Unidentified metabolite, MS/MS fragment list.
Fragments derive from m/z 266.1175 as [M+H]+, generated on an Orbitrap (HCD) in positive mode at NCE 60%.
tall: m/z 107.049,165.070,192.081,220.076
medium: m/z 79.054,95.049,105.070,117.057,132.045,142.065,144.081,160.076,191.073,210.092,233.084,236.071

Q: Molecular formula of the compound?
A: C17H15NO2
Q: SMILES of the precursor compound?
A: CCOc1ccccc1C=C1C(=O)Nc2ccccc21
